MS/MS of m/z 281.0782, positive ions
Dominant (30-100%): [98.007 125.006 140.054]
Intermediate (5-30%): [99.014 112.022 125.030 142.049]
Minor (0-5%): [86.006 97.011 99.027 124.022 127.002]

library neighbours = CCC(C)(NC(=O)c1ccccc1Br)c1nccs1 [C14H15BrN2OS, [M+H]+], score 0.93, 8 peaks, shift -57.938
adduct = [M+H]+
candidate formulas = C13H16N2OS2 (+1.9 ppm), C18H13FS (-4.6 ppm), C14H17O2PS (+8.0 ppm); 49 CHNOPSFCl formulas within 10 ppm
formula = C13H16N2OS2
precursor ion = C13H17N2OS2+
fragments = 140.054 C7H10NS+; 125.006 C6H5OS+; 98.007 C4H4NS+
smiles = C(C)C(C)(NC(=O)c1ccc(C)s1)c1nccs1
instrument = Bruker timsTOF Pro 2
collision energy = 40 eV
ccs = 161.4
